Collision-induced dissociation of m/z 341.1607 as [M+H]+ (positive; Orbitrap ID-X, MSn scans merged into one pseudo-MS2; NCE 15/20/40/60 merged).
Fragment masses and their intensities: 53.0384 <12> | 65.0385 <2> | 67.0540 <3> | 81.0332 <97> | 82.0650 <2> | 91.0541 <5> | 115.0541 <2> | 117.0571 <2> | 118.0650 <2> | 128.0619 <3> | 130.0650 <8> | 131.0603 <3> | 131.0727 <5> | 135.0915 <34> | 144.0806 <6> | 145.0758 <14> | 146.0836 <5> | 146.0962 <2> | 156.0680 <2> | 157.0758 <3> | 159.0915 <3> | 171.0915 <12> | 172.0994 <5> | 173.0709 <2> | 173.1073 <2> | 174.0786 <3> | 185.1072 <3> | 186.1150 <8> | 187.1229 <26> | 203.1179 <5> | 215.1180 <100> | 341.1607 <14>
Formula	C18H20N4O3
Groups	amide, furan, pyrazole
Smiles	Cc1cc(C(=O)N(Cc2cc(C3CC3)n(C)n2)Cc2ccco2)no1
